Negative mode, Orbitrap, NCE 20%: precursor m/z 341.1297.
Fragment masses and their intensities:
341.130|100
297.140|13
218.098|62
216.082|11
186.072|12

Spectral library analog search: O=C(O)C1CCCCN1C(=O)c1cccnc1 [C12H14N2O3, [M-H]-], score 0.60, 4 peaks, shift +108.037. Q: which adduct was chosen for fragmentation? [M-H]-. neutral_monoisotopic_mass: 342.1380. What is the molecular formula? C19H19FN2O3. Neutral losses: CO2 (carbon dioxide) to 297.140. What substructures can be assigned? carboxylic acid, amide, benzene ring, pyridine, piperidine, aryl fluoride. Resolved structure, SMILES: O=C(O)c1cccc(C(=O)N2CCCCC2Cc2ccc(F)cc2)n1.
